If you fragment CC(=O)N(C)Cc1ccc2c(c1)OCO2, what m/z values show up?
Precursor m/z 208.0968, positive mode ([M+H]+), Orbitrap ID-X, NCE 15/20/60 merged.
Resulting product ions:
(135.0440, 1.000)
(95.0490, 0.179)
(79.0541, 0.126)
(44.0494, 0.096)
(105.0335, 0.089)
(77.0385, 0.076)
(86.0599, 0.057)
(51.0229, 0.033)
(208.0973, 0.033)
